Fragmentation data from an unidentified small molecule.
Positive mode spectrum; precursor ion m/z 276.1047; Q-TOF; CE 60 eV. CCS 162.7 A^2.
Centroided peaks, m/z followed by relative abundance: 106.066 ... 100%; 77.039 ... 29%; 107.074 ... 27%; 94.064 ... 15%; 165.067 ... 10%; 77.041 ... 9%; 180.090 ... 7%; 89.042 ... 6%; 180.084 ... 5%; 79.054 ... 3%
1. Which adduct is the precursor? [M+H]+
2. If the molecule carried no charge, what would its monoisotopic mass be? 275.0980
3. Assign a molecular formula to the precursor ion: C15H18NO2S+
4. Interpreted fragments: 107.074 C7H9N+, 106.066 C7H8N+, 94.064 C6H8N+, 79.054 C6H7+, 77.039 C6H5+
5. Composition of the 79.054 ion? C6H7+
6. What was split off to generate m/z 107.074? C8H9O2S
7. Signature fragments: 77.039 = phenyl
8. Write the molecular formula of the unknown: C15H17NO2S
9. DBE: 8
10. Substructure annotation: aniline nitrogen; sulfonamide; benzene ring
11. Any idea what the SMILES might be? Cc1ccc(S(=O)(=O)Nc2ccccc2C)c(C)c1
